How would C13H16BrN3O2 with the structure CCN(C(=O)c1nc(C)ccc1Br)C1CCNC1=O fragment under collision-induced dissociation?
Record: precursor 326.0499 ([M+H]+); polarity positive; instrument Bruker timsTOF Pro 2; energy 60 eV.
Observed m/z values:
mz,intensity,formula
90.0340,45,C6H4N+
91.0418,65,C6H5N+
116.9330,5,
142.9496,54,
169.9604,100,C6H5BrN+
Ion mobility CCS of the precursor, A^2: 160.4
